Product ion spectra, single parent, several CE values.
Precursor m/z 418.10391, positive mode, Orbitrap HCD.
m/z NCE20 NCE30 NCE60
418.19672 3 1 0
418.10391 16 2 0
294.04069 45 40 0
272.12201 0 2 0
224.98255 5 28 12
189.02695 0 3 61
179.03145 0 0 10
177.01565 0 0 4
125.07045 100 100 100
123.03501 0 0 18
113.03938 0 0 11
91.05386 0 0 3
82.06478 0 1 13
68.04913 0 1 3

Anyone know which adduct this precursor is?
[M+H]+
Major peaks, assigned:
294.04069 C11H11F3NO3S+, 224.98255 C7H4F3O3S+, 125.07045 C6H9N2O+
Identify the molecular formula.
C17H18F3N3O4S
Translate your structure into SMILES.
Cc1cc(C)nc(OC2CCN(S(=O)(=O)c3ccc(OC(F)(F)F)cc3)C2)n1
